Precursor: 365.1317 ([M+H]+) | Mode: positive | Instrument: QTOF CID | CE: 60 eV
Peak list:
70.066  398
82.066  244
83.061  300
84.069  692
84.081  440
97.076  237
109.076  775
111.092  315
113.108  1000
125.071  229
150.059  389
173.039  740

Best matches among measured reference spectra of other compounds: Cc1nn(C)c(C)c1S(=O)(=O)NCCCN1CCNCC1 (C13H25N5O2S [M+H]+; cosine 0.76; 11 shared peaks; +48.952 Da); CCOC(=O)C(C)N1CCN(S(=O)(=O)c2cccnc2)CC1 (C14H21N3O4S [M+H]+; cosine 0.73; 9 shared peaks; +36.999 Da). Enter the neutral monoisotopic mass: 364.1239. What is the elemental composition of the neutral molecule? C13H24N4O4S2. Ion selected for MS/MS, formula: C13H25N4O4S2+. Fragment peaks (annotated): 173.039 C6H9N2O2S+; 150.059 C5H12NO2S+; 113.108 C6H13N2+; 111.092 C6H11N2+; 109.076 C6H9N2+; 84.081 C5H10N+; 84.069 C4H8N2+; 70.066 C4H8N+. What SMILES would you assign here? N1(CCS(C)(=O)=O)CCN(S(=O)(=O)c2c(C)nn(C)c2C)CC1.
